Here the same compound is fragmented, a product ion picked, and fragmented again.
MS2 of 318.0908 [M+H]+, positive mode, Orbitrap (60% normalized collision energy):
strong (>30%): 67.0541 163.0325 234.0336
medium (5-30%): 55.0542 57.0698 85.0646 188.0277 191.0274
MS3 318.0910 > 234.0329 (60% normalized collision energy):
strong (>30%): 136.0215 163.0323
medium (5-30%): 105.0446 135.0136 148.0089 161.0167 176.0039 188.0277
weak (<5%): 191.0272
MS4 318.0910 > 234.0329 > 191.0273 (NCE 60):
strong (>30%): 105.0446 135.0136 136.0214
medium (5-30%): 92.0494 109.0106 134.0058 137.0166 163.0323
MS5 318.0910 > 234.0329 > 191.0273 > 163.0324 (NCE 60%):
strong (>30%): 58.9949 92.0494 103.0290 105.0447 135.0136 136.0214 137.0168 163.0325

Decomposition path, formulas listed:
C15H16N3O3S+ -(C5H8O)-> C10H8N3O2S+ -(CHNO)-> C9H7N2OS+ -(CO)-> C8H7N2S+
Anyone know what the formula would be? C15H15N3O3S
Resolved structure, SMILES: c12sc3ncccc3c1c(=O)n(CC1CCCO1)c(=O)n2C
